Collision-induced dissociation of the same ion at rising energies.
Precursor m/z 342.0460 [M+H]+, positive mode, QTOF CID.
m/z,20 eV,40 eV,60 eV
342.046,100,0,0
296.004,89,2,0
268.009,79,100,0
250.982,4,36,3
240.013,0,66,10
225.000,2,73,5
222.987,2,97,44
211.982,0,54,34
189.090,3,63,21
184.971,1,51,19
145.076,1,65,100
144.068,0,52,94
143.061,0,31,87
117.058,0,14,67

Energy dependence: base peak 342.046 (C13H17BrN3O3+) at low CE -> 145.076 (C9H9N2+) at high CE.
Q: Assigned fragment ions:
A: 296.004 C11H11BrN3O2+, 268.009 C10H11BrN3O+, 250.982 C10H8BrN2O+, 240.013 C9H11BrN3+, 222.987 C9H8BrN2+, 211.982 C7H7BrN3+, 184.971 C6H6BrN2+, 145.076 C9H9N2+
Q: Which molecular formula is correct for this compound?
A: C13H16BrN3O3
Q: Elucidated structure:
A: CCOC(=O)c1nc(N2CCC(C(N)=O)C2)ccc1Br
